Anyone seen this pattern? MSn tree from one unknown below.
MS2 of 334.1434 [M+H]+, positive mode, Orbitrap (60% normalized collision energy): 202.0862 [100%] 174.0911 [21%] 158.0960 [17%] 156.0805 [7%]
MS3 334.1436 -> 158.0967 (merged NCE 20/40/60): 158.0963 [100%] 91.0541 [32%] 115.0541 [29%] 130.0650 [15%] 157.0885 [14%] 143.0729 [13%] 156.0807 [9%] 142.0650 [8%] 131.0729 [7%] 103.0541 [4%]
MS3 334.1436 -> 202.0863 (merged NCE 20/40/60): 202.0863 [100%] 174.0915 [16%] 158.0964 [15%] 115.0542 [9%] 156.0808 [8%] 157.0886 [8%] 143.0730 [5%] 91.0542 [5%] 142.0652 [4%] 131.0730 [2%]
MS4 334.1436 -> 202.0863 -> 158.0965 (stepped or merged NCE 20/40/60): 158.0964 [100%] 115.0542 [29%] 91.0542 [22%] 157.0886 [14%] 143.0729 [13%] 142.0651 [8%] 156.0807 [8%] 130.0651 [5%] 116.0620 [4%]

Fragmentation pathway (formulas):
C21H20NO3+ -(C10H8O3)-> C11H12N+
C21H20NO3+ -(C9H8O)-> C12H12NO2+ -(CO2)-> C11H12N+
FORMULA: C21H19NO3
NAME: 1-oxo-1-phenylpropan-2-yl 2,6-dimethylquinoline-4-carboxylate
SMILES: Cc1ccc2nc(C)cc(C(=O)OC(C)C(=O)c3ccccc3)c2c1
